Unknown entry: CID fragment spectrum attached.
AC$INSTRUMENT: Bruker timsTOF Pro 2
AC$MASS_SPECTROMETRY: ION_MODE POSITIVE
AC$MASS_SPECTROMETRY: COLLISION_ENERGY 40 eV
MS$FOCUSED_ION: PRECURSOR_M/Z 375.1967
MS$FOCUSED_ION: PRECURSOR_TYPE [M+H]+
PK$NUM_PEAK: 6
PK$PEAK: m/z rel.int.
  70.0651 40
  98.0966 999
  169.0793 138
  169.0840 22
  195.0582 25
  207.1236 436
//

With [M+H]+ as the ion type, we get M = 375.1967 - 1.0073 = 374.1894.
69 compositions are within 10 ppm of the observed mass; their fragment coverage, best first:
C18H26N6OS +1.5 ppm, 100%
C15H24F2N6O3 +4.4 ppm, 100%
C17H30N2O5S +5.0 ppm, 100%
C14H26N6O6 -5.2 ppm, 100%
C20H27ClN4O +5.6 ppm, 100%
The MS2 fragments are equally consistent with C18H26N6OS and with C14H26N6O6; C18H26N6OS is the formula (+1.5 ppm, RDBE 9).
Interpreting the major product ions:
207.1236 C10H15N4O+, loss of C8H12N2S
169.0793 C8H13N2S+, loss of C10H14N4O
98.0966 C6H12N+, loss of C12H15N5OS
70.0651 C4H8N+, loss of C14H19N5OS
For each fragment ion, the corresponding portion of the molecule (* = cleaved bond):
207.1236 *C(=O)Nc1ccn(C2CCN(C)CC2)n1
169.0793 *Nc1nc2c(s1)CC(C)CC2
98.0966 *C1CCN(C)CC1
Everything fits CC1CCc2nc(NC(=O)Nc3ccn(C4CCN(C)CC4)n3)sc2C1, a C18H26N6OS molecule.
